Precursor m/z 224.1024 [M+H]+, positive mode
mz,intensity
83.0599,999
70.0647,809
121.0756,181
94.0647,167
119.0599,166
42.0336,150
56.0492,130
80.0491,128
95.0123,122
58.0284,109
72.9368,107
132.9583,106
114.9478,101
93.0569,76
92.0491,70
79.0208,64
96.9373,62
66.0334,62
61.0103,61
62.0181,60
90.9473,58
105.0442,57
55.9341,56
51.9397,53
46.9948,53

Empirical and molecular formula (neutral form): C10H13N3O3. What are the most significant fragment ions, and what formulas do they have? 121.0756 C7H9N2+; 119.0599 C7H7N2+; 83.0599 C4H7N2+; 70.0647 C4H8N+; 42.0336 C2H4N+. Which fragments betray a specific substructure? 70.0647 = pyrrolinium (proline/pyrrolidine immonium). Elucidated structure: CN1C(=O)CC(C(=O)O)C1c1ccnn1C. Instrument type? Orbitrap ID-X. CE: NCE 60.
